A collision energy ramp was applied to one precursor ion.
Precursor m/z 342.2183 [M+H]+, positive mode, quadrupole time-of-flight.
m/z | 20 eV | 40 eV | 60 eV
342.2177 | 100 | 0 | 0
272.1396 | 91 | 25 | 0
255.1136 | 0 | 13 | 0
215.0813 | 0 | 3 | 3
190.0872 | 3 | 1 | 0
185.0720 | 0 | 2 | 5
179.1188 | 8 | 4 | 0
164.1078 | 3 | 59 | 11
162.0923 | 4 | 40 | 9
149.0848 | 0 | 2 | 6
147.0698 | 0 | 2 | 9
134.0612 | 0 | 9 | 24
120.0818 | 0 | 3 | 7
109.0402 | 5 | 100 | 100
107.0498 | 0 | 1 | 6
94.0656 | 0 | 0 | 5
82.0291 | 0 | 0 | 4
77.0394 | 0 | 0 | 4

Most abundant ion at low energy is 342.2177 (C20H28N3O2+); at high energy it is 109.0402 (C5H5N2O+).
Which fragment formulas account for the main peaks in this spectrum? 272.1396 C15H18N3O2+, 255.1136 C15H15N2O2+, 164.1078 C10H14NO+, 162.0923 C10H12NO+, 134.0612 C8H8NO+, 109.0402 C5H5N2O+. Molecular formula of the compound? C20H27N3O2. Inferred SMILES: CCC(CC)n1ncc(C(=O)N2CC(C)Oc3cc(C)ccc32)c1C.
